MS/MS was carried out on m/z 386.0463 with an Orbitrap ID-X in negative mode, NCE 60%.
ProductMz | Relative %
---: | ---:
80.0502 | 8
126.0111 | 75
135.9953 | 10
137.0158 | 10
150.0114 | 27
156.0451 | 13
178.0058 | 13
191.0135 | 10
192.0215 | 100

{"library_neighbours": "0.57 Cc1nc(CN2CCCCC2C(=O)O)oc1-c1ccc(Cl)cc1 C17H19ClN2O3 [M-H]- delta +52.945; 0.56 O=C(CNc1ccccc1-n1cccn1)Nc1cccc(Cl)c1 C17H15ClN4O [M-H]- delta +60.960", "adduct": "[M-H]-", "candidate_formulas": "C13H20F2NO4PS2 (-0.9 ppm), C19H15Cl2N3O2 (-1.4 ppm), C23H11F2NOS (+1.6 ppm), C12H20Cl2F4NO2P (-2.3 ppm); 92 CHNOPSFCl formulas within 5 ppm", "formula": "C19H15Cl2N3O2", "fragments": "178.0058 C9H5ClNO-, 150.0114 C8H5ClN-, 137.0158 C8H6Cl-, 135.9953 C7H3ClN-, 126.0111 C6H5ClN-, 80.0502 C5H6N-", "name": "CCMI", "smiles": "Cc1cc(C(=CNc2ccc(Cl)cc2)C(=O)Nc2ccc(Cl)cc2)on1"}
